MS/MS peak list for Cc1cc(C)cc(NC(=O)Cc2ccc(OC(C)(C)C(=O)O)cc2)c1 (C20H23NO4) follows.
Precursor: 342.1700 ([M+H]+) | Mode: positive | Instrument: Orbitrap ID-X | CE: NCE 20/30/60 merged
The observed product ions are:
high (30-100%): m/z 107.049 [C7H7O+], 122.096 [C8H12N+], 256.133 [C16H18NO2+]
mid (5-30%): m/z 59.049 [C3H7O+], 107.073 [C7H9N+], 296.165 [C19H22NO2+], 342.170 [C20H24NO4+]
low (0-5%): m/z 87.044 [C4H7O2+]
